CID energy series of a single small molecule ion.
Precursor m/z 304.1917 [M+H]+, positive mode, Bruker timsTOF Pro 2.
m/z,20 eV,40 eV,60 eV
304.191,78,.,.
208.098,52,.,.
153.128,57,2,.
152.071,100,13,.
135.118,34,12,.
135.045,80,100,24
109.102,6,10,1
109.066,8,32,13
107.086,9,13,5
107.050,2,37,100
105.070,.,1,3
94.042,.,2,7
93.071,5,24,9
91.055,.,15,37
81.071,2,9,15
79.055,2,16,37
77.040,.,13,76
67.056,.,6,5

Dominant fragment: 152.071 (C8H10NO2+) at low energy, 107.050 (C7H7O+) at high energy.
Q: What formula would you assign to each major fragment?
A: 208.098 C11H14NO3+, 153.128 C10H17O+, 152.071 C8H10NO2+, 135.118 C10H15+, 135.045 C8H7O2+, 109.102 C8H13+, 109.066 C7H9O+, 107.086 C8H11+
Q: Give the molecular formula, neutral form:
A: C18H25NO3
Q: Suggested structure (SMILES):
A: Cc1ccc(O)cc1C(=O)NC1CCOC2(CCCCC2)C1
